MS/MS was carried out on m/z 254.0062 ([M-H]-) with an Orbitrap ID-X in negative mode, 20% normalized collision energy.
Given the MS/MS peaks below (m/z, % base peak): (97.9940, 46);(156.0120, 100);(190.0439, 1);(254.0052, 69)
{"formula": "C9H9N3O2S2", "rdbe": "7", "class": "Benzenesulfonamides", "smiles": "Nc1ccc(S(=O)(=O)Nc2nccs2)cc1", "name": "sulfathiazole"}
